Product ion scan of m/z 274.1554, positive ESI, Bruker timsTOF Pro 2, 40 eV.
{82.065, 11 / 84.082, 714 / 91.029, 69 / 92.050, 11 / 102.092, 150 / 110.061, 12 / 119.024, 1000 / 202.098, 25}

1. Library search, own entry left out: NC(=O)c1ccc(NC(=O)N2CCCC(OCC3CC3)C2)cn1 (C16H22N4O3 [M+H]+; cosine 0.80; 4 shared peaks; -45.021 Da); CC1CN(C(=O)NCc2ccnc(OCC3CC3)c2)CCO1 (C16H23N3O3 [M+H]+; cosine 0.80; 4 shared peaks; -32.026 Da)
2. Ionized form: [M+H]+
3. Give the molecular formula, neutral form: C15H19N3O2
4. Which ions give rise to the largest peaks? 119.024 C6H3N2O+, 102.092 C5H12NO+, 84.082 C5H10N+
5. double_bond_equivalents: 8
6. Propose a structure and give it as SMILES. N#Cc1cc(C(=O)N2CCCC(OCC3CC3)C2)c[nH]1
